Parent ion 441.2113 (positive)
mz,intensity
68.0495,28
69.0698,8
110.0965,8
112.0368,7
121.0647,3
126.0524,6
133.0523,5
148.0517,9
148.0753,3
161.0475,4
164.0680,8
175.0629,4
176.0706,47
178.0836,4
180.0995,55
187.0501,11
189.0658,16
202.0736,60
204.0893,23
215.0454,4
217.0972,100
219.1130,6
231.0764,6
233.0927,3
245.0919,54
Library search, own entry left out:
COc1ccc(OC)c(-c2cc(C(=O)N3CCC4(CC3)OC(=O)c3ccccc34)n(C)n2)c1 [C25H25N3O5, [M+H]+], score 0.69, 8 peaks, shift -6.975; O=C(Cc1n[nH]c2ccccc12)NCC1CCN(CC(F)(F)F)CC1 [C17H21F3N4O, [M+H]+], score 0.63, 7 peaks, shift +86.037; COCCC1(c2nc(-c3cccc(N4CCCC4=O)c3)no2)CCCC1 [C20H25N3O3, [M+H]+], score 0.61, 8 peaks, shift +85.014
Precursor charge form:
[M+H]+
Neutral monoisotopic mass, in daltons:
440.2035
Formula:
C21H27F3N4O3
Best-matching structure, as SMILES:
COc1ccc(OC)c(-c2cc(C(=O)NCC3CCN(CC(F)(F)F)CC3)n(C)n2)c1
Instrument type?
Orbitrap ID-X
Collision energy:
NCE 60%
